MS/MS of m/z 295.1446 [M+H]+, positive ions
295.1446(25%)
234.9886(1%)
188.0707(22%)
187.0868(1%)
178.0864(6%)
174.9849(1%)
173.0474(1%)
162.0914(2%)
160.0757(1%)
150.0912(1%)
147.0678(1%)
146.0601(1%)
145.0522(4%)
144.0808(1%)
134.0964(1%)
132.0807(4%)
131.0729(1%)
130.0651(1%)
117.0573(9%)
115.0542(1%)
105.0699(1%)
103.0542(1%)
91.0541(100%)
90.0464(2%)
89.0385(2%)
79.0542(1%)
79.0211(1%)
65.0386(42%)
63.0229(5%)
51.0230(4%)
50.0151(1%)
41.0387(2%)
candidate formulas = C13H21F3N2S (-1.5 ppm), C18H18N2O2 (+1.7 ppm), C15H19FN2O3 (-2.2 ppm), C10H19F5N2O2 (+2.2 ppm); 15 CHNOPSFCl formulas within 5 ppm
formula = C18H18N2O2
rdbe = 11
smiles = CC1(C)C(=O)Nc2cc(C(=O)NCc3ccccc3)ccc21
instrument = Orbitrap ID-X, MSn scans merged into one pseudo-MS2
collision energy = merged NCE 20/30/40/60
